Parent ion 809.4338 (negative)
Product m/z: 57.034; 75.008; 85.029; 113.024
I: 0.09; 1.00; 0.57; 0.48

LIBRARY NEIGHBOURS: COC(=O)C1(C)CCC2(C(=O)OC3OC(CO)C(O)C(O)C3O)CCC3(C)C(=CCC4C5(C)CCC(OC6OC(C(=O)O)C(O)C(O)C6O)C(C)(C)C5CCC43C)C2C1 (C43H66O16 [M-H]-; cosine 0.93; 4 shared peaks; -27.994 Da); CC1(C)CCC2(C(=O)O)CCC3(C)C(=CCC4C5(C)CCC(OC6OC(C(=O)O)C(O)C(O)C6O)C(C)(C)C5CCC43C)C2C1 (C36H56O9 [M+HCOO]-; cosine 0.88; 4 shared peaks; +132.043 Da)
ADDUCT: [M-H]-
FORMULA: C42H66O15
PRECURSOR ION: C42H65O15-
FRAGMENTS: 113.024 C5H5O3-; 85.029 C4H5O2-; 75.008 C2H3O3-; 57.034 C3H5O-
NP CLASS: Terpenoids / Triterpenoids / Oleanane triterpenoids
SMILES: CC1(CO)CCC2(C(=O)OC3OC(CO)C(O)C(O)C3O)CCC3(C)C(=CCC4C5(C)CCC(OC6OC(C(=O)O)C(O)C(O)C6O)C(C)(C)C5CCC43C)C2C1
REPORTED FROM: Tetraena decumbens
INSTRUMENT: Orbitrap ID-X, MSn scans merged into one pseudo-MS2
COLLISION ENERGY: merged NCE 20/40/45/60
